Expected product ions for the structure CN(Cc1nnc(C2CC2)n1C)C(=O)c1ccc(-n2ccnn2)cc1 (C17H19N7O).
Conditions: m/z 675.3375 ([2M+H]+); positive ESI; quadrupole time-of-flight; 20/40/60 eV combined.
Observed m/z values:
strong (>30%): 144.0451 338.1731
medium (5-30%): 136.0872 310.1669
CCS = 252.9
